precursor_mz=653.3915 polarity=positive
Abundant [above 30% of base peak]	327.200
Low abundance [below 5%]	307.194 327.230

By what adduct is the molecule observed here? [2M+H]+
Mass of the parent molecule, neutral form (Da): 326.1918
Formula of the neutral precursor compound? C16H24F2N4O
MS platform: Bruker timsTOF Pro 2
Which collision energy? 20 eV
CCS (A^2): 243.8
